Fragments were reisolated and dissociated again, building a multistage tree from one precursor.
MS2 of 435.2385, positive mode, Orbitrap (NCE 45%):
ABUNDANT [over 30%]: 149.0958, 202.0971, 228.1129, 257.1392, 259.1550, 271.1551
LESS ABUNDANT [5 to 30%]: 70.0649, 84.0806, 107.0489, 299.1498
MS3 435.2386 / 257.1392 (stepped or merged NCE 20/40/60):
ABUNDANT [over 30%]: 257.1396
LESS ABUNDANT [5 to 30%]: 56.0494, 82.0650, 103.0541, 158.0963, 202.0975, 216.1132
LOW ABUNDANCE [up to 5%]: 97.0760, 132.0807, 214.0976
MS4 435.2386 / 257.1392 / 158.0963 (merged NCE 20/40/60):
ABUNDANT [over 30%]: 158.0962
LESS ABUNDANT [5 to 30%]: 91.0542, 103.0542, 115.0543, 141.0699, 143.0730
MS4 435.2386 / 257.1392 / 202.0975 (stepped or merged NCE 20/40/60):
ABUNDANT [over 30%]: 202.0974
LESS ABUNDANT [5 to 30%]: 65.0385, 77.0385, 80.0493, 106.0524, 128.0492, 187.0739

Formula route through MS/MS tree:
C25H31N4O3+, minus C11H14O2 gives C14H17N4O+, minus C3H5N3O gives C11H12N+
C25H31N4O3+, minus C11H14O2 gives C14H17N4O+, minus C3H5N gives C11H12N3O+
Give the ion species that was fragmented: [M+H]+. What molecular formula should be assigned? C25H30N4O3. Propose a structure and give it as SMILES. CC(C)c1ccc(OCC(=O)N2CCC(c3nn(C)c(=O)n3-c3ccccc3)CC2)cc1.
